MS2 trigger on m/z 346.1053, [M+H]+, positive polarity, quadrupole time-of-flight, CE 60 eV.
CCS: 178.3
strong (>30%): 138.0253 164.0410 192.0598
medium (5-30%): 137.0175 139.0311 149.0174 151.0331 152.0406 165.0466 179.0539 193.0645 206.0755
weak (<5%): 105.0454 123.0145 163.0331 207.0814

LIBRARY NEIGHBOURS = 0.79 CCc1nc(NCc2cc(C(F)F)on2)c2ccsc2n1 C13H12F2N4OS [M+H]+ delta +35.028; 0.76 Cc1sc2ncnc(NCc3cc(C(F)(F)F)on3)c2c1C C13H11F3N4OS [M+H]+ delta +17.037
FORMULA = C17H19N3OS2
FRAGMENTS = 206.0755 C10H12N3S+, 192.0598 C9H10N3S+, 164.0410 C8H8N2S+, 163.0331 C8H7N2S+, 151.0331 C7H7N2S+, 149.0174 C7H5N2S+
RDBE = 10
SMILES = Cc1nc(NCCS(=O)Cc2ccccc2)c2c(C)csc2n1
